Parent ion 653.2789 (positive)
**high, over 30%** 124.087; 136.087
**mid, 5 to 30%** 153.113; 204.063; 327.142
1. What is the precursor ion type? [2M+H]+
2. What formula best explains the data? C15H17F3N4O
3. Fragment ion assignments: 204.063 C9H9F3NO+, 153.113 C7H13N4+, 136.087 C7H10N3+, 124.087 C6H10N3+
4. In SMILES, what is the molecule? Cn1c(CNC(CO)c2cc(F)c(F)c(F)c2)nnc1C1CC1
5. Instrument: Bruker timsTOF Pro 2
6. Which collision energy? 60 eV
7. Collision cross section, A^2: 233.5
